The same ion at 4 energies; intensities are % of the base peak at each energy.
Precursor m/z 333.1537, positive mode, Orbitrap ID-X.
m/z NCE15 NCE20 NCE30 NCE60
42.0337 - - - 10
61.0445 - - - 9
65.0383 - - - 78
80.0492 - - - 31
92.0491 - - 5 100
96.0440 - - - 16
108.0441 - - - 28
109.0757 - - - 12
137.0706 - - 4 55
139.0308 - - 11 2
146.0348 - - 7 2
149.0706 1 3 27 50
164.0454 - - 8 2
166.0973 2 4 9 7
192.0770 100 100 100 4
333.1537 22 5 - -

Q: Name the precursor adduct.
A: [M+H]+
Q: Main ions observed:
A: 192.0770 C9H10N3O2+; 149.0706 C8H9N2O+; 137.0706 C7H9N2O+; 109.0757 C6H9N2+; 108.0441 C6H6NO+; 96.0440 C5H6NO+; 80.0492 C5H6N+
Q: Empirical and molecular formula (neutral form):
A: C14H19F3N4O2
Q: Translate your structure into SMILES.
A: CC(C)C(NC(=O)N1CCc2c(ncn(C)c2=O)C1)C(F)(F)F
